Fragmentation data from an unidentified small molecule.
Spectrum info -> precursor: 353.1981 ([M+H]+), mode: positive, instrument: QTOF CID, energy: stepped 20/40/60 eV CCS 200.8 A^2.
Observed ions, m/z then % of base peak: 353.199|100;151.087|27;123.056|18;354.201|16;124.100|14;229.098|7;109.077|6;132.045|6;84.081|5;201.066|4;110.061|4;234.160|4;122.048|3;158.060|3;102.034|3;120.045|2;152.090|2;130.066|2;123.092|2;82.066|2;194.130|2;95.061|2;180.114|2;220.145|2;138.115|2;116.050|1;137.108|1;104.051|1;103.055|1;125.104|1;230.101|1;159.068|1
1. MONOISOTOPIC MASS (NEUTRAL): 352.1899
2. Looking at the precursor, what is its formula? C20H25N4O2+
3. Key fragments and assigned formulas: 229.098 C13H13N2O2+; 201.066 C11H9N2O2+; 151.087 C8H11N2O+; 132.045 C8H6NO+; 124.100 C7H12N2+; 123.056 C6H7N2O+; 109.077 C6H9N2+; 84.081 C5H10N+
4. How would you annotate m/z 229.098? C13H13N2O2+
5. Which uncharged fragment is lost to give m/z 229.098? C7H12N2
6. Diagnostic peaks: 84.081 = tetrahydropyridinium (piperidine type)
7. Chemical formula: C20H24N4O2
8. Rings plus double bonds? 11
9. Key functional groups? amide; nitrile; benzene ring; piperidine; pyrazole
10. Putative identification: 4-{[1-(1-ethyl-3,5-dimethyl-1H-pyrazole-4-carbonyl)piperidin-4-yl]oxy}benzonitrile
11. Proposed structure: CCn1nc(C)c(C(=O)N2CCC(Oc3ccc(C#N)cc3)CC2)c1C
